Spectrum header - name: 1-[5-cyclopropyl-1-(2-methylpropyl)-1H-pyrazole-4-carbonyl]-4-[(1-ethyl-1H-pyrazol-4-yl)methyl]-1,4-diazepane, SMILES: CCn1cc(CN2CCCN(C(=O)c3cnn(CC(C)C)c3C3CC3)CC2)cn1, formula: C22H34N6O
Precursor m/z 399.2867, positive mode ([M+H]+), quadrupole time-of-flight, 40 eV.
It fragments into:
strong (>30%): 109.076
medium (5-30%): 81.045 163.124 191.119
weak (<5%): 107.060 135.056
Ion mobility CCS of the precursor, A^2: 202.1
